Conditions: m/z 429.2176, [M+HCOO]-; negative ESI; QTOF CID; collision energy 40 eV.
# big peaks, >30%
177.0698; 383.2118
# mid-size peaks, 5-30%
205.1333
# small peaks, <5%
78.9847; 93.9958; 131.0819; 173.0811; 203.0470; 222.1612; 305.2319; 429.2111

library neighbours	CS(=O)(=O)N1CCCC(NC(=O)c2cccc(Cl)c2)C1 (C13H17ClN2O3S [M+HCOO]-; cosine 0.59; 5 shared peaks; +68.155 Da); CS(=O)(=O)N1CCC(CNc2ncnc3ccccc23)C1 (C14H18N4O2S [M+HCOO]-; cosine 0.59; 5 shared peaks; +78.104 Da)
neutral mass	384.2195
formula	C18H32N4O3S
fragments	383.2118 C18H31N4O3S-; 205.1333 C12H17N2O-; 177.0698 C6H13N2O2S-; 78.9847 CH3O2S-
groups	primary amine; sulfonamide; urea; piperidine
name	1-[(2-aminoadamantan-2-yl)methyl]-3-(1-methanesulfonylpiperidin-3-yl)urea
smiles	CS(=O)(=O)N1CCCC(NC(=O)NCC2(N)C3CC4CC(C3)CC2C4)C1
